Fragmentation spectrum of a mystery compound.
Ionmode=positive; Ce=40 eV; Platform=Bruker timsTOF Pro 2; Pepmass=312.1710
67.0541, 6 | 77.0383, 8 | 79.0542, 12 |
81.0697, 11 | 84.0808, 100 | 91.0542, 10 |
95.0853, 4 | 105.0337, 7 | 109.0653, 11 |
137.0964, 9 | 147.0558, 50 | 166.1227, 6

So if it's [M+H]+, the molecule itself is 312.1710 - 1.0073 = 311.1637 Da.
26 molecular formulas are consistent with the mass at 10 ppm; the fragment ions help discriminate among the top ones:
C18H21N3O2 +1.1 ppm, 100%
C15H22FN3O3 -2.6 ppm, 100%
C16H26NO3P -4.2 ppm, 100%
C17H26ClNO2 -4.8 ppm, 100%
C11H18FN9O +6.1 ppm, 100%
Candidate C18H21N3O2 preferred (+1.1 ppm, RDBE 10); candidates such as C15H22FN3O3 achieve the same coverage only with more heteroatom kinds.
Assign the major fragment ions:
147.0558 C8H7N2O+, loss of C10H15NO
137.0964 C9H13O+, loss of C9H9N3O
109.0653 C7H9O+, loss of C11H13N3O
91.0542 C7H7+, loss of C11H15N3O2
84.0808 C5H10N+, loss of C13H12N2O2
81.0697 C6H9+, loss of C12H13N3O2
79.0542 C6H7+, loss of C12H15N3O2
Identified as N-[(5-phenyl-1,3,4-oxadiazol-2-yl)methyl]-4-oxaspiro[bicyclo[3.2.0]heptane-6,1'-cyclobutan]-7-amine (C18H21N3O2); SMILES: c1ccc(-c2nnc(CNC3C4CCOC4C34CCC4)o2)cc1
Spatial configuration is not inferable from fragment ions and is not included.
